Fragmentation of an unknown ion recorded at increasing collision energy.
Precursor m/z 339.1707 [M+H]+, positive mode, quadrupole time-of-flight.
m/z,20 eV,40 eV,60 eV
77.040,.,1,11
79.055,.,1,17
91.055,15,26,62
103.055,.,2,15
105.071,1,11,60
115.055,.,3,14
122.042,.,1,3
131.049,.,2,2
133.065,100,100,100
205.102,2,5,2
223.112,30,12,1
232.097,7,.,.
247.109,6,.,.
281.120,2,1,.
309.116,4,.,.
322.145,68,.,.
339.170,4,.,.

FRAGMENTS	322.145 C20H20NO3+; 133.065 C9H9O+; 115.055 C9H7+; 105.071 C8H9+; 103.055 C8H7+; 91.055 C7H7+; 79.055 C6H7+; 77.040 C6H5+
FORMULA	C20H22N2O3
NAME	3-[N-benzyl-1-(3,4-dihydro-1H-2-benzopyran-1-yl)formamido]propanamide
SMILES	NC(=O)CCN(Cc1ccccc1)C(=O)C1OCCc2ccccc21
